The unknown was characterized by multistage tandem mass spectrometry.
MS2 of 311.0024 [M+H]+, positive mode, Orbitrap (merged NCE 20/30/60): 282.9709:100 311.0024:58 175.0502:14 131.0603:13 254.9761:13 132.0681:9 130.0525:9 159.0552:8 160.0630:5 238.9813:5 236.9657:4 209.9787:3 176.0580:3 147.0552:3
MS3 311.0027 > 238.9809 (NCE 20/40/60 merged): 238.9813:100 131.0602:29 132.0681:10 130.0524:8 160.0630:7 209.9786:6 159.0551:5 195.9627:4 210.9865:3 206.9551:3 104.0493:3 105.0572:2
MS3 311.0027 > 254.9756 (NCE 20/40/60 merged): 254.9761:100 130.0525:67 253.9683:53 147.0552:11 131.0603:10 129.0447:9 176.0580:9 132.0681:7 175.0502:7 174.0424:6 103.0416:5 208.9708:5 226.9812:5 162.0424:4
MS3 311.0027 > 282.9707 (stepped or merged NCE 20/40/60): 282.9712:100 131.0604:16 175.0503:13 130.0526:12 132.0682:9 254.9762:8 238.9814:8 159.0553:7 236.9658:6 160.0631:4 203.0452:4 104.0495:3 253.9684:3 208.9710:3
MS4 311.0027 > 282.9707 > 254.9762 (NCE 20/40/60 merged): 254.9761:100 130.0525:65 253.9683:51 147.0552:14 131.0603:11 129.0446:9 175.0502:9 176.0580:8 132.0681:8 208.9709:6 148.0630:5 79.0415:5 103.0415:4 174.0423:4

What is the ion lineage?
C12H12BrN2O3+ -(C3H4O2)-> C9H8BrN2O+
C12H12BrN2O3+ -(C3H4O)-> C9H8BrN2O2+
C12H12BrN2O3+ -(C2H4)-> C10H8BrN2O3+ -(CO)-> C9H8BrN2O2+
formula: C12H11BrN2O3
smiles: CCOC(=O)c1cnc2ccc(OC)nc2c1Br
